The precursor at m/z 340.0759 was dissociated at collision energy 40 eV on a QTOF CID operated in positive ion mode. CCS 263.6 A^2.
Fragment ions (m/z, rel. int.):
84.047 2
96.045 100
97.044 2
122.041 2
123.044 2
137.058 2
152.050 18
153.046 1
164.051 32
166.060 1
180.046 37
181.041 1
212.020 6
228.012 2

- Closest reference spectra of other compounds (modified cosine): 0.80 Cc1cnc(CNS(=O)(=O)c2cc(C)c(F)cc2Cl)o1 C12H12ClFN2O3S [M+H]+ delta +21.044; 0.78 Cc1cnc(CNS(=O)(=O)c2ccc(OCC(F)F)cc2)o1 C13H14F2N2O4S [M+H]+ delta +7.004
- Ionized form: [M+H]+
- Anyone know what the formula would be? C14H14FN3O4S
- Precursor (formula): C14H15FN3O4S+
- Identify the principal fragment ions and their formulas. 164.051 C9H7FNO+, 96.045 C5H6NO+
- Elucidated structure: Cc1cnc(CNS(=O)(=O)c2cc3c(cc2F)NC(=O)CC3)o1
- Best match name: 7-fluoro-N-[(5-methyl-1,3-oxazol-2-yl)methyl]-2-oxo-1,2,3,4-tetrahydroquinoline-6-sulfonamide
